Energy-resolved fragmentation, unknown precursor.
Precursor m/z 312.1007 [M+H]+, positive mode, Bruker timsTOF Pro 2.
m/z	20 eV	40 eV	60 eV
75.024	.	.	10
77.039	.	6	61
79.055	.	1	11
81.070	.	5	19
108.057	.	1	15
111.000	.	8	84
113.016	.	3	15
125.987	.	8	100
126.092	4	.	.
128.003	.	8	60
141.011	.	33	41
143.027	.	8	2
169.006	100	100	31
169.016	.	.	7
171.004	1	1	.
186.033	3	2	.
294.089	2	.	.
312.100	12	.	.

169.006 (C8H6ClO2+) is most intense at low collision energy but is overtaken by 125.987 (C6H3ClO+) at high collision energy.
For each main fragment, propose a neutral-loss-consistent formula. 169.006 C8H6ClO2+, 141.011 C7H6ClO+, 128.003 C6H5ClO+, 125.987 C6H3ClO+, 113.016 C6H6Cl+, 111.000 C6H4Cl+, 81.070 C6H9+, 79.055 C6H7+
What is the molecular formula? C15H18ClNO4
In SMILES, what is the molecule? COc1cc(C(=O)NC2CCC(C(=O)O)CC2)ccc1Cl
